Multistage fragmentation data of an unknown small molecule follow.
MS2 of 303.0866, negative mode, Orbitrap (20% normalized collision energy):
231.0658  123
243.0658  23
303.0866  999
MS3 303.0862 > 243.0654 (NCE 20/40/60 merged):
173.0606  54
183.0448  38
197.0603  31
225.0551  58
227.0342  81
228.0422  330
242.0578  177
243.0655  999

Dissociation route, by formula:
C16H15O6- -(C2H4O2)-> C14H11O4-
adduct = [M-H]-
formula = C16H16O6
name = (R)-7-(Hydroxymethyl)-7,8-dihydro-6H-dibenzo[b,d]oxocine-3,7,10,11-tetraol
smiles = OCC1(O)COc2cc(O)ccc2-c2cc(O)c(O)cc2C1
main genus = Biancaea
